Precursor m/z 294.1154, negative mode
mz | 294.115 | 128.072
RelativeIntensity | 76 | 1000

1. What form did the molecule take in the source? [M-H]-
2. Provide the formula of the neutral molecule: C15H18FNO4
3. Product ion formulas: 128.072 C6H10NO2-
4. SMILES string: O=C(O)C1(NC(=O)Cc2ccc(OC)c(F)c2)CCCC1
5. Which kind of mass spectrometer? Bruker timsTOF Pro 2
6. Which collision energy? 20/40/60 eV combined
7. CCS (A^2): 174.9
